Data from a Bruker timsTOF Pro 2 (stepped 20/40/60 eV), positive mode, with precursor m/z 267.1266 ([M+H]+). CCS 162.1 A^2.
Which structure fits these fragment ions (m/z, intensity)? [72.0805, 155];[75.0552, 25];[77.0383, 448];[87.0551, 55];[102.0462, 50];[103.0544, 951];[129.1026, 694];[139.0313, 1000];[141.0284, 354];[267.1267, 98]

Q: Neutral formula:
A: C14H19ClN2O
Q: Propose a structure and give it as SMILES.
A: c1cc(C(C)N(C)C(=O)NCC2CC2)ccc1Cl
